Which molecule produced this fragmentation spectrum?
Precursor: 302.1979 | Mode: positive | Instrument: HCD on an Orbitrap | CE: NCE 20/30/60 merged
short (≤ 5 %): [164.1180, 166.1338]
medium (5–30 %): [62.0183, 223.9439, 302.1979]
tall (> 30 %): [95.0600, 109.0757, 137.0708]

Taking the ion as [M+H]+, the neutral mass is 302.1979 - 1.0073 = 301.1906 Da.
The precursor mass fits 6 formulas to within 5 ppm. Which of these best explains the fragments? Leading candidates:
C8H25ClFN9 +0.3 ppm, 51%
C16H23N5O +1.2 ppm, 95%
C13H24FN5O2 -2.6 ppm, 95%
C14H28N3O2P -4.3 ppm, 95%
Fragment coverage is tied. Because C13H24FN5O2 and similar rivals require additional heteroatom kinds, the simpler C16H23N5O is chosen (+1.2 ppm; RDBE 8).
Reading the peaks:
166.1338 C9H16N3+, loss of C7H8N2O
137.0708 C7H9N2O+, loss of C9H15N3
109.0757 C6H9N2+, loss of C10H15N3O
95.0600 C5H7N2+, loss of C11H17N3O
Rough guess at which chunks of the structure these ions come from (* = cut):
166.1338 *N1CCC(c2cc(C)[nH]n2)CC1
137.0708 *C(=O)CCc1ccn(C)n1
109.0757 *CCc1ccn(C)n1
95.0600 *Cc1ccn(C)n1
Everything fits Cc1cc(C2CCN(C(=O)CCc3ccn(C)n3)CC2)n[nH]1, a C16H23N5O molecule.
